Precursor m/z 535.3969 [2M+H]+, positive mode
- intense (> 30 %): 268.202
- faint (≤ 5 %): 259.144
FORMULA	C14H25N3O2
INSTRUMENT	Bruker timsTOF Pro 2
COLLISION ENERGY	20 eV
CCS	223.0
